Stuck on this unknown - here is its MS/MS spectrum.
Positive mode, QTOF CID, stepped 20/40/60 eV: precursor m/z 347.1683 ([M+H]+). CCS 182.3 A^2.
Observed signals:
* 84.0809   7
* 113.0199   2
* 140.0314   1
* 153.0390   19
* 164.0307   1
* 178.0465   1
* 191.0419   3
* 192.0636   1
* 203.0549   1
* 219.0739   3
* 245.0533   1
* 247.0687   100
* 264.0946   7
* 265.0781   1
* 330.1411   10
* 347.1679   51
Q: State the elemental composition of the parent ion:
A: C18H21F2N4O+
Q: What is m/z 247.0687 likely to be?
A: C13H9F2N2O+
Q: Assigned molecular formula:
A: C18H20F2N4O
Q: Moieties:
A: amide, primary amine, benzene ring, piperidine, pyrazole, aryl fluoride
Q: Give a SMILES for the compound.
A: C1CN(C(=O)c2nn(-c3ccc(F)c(F)c3)c3c2CCC3)CCC1N
